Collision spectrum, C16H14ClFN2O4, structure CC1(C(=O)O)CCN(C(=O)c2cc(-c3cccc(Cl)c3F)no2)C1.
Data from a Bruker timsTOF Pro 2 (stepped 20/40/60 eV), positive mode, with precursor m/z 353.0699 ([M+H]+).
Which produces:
- [84.081] 7 C5H10N+
- [116.991] 6
- [140.991] 14
- [168.002] 66 C8H4ClFN+
- [195.997] 100 C9H4ClFNO+
- [223.991] 9 C10H4ClFNO2+
- [307.065] 96 C15H13ClFN2O2+
- [353.070] 42 C16H15ClFN2O4+
Ion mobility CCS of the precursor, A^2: 182.2
